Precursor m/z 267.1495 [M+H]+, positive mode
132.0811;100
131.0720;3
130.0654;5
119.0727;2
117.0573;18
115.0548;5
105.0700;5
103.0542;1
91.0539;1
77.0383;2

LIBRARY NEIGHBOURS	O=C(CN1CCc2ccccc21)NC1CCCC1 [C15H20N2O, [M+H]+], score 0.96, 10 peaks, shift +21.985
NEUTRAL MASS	266.1419
FORMULA	C17H18N2O
FRAGMENTS	132.0811 C9H10N+; 131.0720 C9H9N+; 130.0654 C9H8N+; 117.0573 C8H7N+; 115.0548 C9H7+; 105.0700 C8H9+
SMILES	Cc1ccc(NC(=O)CN2CCc3ccccc32)cc1
INSTRUMENT	Bruker timsTOF Pro 2
COLLISION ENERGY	40 eV
CCS	164.7
